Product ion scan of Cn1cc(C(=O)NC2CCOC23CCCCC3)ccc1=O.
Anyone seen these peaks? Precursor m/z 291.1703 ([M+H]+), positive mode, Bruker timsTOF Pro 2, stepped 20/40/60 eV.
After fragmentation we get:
108.0454:100 (C6H6NO+)
110.0607:47 (C6H8NO+)
136.0403:99 (C7H6NO2+)
138.0562:35 (C7H8NO2+)
152.0716:33 (C8H10NO2+)
153.0662:348 (C7H9N2O2+)
164.0720:34 (C9H10NO2+)
166.0873:44 (C9H12NO2+)
229.0976:22 (C13H13N2O2+)
261.1598:26 (C15H21N2O2+)
273.1602:94 (C16H21N2O2+)
291.1706:1000 (C16H23N2O3+)
CCS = 179.2
